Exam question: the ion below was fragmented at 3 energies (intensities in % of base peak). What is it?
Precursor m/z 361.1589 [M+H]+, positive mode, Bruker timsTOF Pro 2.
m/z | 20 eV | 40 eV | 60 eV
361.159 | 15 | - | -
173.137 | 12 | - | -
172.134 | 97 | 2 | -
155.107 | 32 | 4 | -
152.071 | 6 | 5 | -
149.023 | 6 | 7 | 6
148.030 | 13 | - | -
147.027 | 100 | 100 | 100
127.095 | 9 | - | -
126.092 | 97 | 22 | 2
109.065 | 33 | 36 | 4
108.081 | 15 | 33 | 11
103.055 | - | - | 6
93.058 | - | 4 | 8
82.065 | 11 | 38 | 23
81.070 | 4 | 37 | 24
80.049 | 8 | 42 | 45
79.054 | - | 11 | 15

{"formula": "C19H24N2O3S", "smiles": "CCOC1CC(NC(=O)NCc2csc3ccccc23)C12CCCO2"}
